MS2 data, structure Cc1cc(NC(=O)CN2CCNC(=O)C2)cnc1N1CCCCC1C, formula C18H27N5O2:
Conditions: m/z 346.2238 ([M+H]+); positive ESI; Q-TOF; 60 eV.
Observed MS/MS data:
#Ion m/z,Relative,annotation
85.076,100,C4H9N2+
113.071,22,C5H9N2O+
123.080,40,
124.087,32,
136.087,47,C7H10N3+
148.088,24,C8H10N3+
162.067,18,C8H8N3O+
206.166,19,C12H20N3+
CCS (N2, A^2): 193.8
